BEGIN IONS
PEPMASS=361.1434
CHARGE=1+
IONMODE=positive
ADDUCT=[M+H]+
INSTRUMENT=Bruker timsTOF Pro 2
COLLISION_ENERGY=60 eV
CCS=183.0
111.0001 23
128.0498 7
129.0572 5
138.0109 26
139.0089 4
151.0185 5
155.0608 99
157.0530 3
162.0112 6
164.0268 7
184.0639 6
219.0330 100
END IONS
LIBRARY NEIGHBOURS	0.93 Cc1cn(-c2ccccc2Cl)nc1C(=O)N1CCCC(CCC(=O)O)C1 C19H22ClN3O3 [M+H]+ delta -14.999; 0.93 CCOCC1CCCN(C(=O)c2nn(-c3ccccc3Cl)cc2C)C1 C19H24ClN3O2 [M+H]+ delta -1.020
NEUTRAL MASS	360.1353
CANDIDATE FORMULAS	C21H22F2OS (+0.5 ppm), C9H23ClFN8O2P (+2.0 ppm), C18H21ClN4O2 (+2.3 ppm), C15H24F4O3S (-5.8 ppm), C14H23F3O7 (-9.6 ppm); 93 CHNOPSFCl formulas within 10 ppm
FORMULA	C18H21ClN4O2
GROUPS	amide; benzene ring; piperidine; pyrazole; aryl chloride
SMILES	CNC(=O)C1CCCN(C(=O)c2nn(-c3ccccc3Cl)cc2C)C1
